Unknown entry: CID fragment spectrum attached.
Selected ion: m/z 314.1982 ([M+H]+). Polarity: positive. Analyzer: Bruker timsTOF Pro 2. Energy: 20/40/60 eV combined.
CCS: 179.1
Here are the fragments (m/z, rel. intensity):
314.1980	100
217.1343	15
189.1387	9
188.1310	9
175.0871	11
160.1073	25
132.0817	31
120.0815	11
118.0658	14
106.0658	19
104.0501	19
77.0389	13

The [M+H]+ assignment implies a neutral mass of 314.1982 - 1.0073 = 313.1909 Da.
Exam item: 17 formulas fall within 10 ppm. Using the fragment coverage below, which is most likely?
C14H24FN5O2 -1.5 ppm, 85%
C17H23N5O +2.1 ppm, 86%
C15H28N3O2P -3.2 ppm, 85%
C14H27N5OS -8.6 ppm, 71%
Rather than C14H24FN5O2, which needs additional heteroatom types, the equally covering C17H23N5O is selected (+2.1 ppm, RDBE 9).
Product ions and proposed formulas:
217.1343 C13H17N2O+, loss of C4H7N3
175.0871 C10H11N2O+, loss of C7H13N3
132.0817 C9H10N+, loss of C8H14N4O
118.0658 C8H8N+, loss of C9H16N4O
106.0658 C7H8N+, loss of C10H16N4O
104.0501 C7H6N+, loss of C10H18N4O
77.0389 C6H5+, loss of C11H19N5O; phenyl
Likely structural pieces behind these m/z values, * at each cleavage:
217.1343 *C(=O)N1CCN(c2ccccc2)CC1CC
132.0817 *CCN(C*)c1ccccc1
77.0389 *c1ccccc1
Conclusion: 2-ethyl-1-(1-ethyl-1H-1,2,3-triazole-5-carbonyl)-4-phenylpiperazine, C17H23N5O, CCC1CN(c2ccccc2)CCN1C(=O)c1cnnn1CC.
No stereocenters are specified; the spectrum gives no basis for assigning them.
